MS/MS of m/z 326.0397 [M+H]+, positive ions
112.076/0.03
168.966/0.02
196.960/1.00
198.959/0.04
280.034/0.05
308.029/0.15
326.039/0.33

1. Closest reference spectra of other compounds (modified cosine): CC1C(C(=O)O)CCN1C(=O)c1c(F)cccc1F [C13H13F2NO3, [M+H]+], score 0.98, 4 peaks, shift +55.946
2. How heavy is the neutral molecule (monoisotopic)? 325.0314
3. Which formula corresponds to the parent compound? C14H16BrNO3
4. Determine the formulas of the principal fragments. 308.029 C14H15BrNO2+; 280.034 C13H15BrNO+; 196.960 C8H6BrO+
5. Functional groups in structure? carboxylic acid, amide, benzene ring, piperidine, aryl bromide
6. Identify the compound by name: 1-(5-bromo-2-methylbenzoyl)piperidine-3-carboxylic acid
7. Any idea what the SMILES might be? c1(C(=O)N2CCCC(C(=O)O)C2)cc(Br)ccc1C
8. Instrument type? Bruker timsTOF Pro 2
9. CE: 20 eV
10. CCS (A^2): 162.6
